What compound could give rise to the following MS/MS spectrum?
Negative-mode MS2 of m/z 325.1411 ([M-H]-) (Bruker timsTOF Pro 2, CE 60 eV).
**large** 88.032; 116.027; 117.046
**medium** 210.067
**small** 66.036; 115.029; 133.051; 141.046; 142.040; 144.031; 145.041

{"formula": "C16H18N6O2", "smiles": "COC1CC(c2nncn2C)N(C(=O)c2n[nH]c3ccccc23)C1"}
